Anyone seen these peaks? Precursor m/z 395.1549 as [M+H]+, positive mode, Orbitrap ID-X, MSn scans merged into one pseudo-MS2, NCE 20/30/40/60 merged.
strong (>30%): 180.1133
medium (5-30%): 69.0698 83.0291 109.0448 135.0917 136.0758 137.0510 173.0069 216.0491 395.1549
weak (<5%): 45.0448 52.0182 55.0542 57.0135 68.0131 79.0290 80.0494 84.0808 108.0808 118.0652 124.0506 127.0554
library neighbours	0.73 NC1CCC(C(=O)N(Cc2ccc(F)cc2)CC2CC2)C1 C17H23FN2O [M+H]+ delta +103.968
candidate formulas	C18H23FN4O3S (+0.3 ppm), C14H28F2O8S (+0.8 ppm), C18H21ClF2N6 (-2.0 ppm), C13H26N6O4S2 (+4.9 ppm), C15H22ClF3N6O (-4.9 ppm); 68 CHNOPSFCl formulas within 5 ppm
formula	C18H23FN4O3S
smiles	Cc1cc(S(=O)(=O)NCCOc2cc(N3CCCCC3)ncn2)ccc1F
